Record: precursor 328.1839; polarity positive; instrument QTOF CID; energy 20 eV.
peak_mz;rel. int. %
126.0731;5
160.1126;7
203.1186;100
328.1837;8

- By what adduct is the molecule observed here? [M+H]+
- MolecularFormula: C16H23F2N3O2
- Rings/DBs: 6
- Give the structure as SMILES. CN1CCC(CNC(=O)N(CCO)CC(F)F)c2ccccc21
